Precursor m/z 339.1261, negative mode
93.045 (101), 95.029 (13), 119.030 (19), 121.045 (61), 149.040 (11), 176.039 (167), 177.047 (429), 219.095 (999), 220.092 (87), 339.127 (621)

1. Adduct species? [M-H]-
2. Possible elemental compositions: C18H17FN4O2 (-0.5 ppm), C17H24O5S (-3.1 ppm), C17H22ClFN2O2 (-5.9 ppm); 58 CHNOPSFCl formulas within 10 ppm
3. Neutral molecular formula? C18H17FN4O2
4. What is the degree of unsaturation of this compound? 12
5. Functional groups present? amide; benzene ring; pyridine; pyrazole; aryl fluoride
6. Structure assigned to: 5-(4-fluorophenyl)-3-oxo-2-(propan-2-yl)-N-(pyridin-2-yl)-2,3-dihydro-1H-pyrazole-4-carboxamide
7. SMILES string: c1ccc(NC(=O)c2c(-c3ccc(F)cc3)[nH]n(C(C)C)c2=O)nc1
8. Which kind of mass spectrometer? Bruker timsTOF Pro 2
9. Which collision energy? 20/40/60 eV combined
10. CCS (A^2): 184.6
